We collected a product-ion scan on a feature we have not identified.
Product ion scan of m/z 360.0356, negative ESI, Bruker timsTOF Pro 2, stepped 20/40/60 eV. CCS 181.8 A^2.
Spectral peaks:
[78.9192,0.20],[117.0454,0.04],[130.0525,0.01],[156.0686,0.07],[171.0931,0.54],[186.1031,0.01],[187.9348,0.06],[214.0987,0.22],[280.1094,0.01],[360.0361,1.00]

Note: [M-H]- assumed; M = 360.0356 + 1.0073 = 361.0429 Da.
Allowing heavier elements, C16H16BrN3O2 fits at +0.8 ppm (RDBE 10).
Fragment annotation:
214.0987 C12H12N3O-, loss of C4H3BrO
187.9348 C5H3BrNO2-, loss of C11H12N2
171.0931 C11H11N2-, loss of C5H4BrNO2
156.0686 C10H8N2-, loss of C6H7BrNO2
117.0454 C7H5N2-, loss of C9H10BrNO2
78.9192 Br-, loss of C16H15N3O2; bromide
The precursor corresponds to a C16H16BrN3O2 species with structure CCCC(NC(=O)c1ccc(Br)o1)c1nc2ccccc2[nH]1.
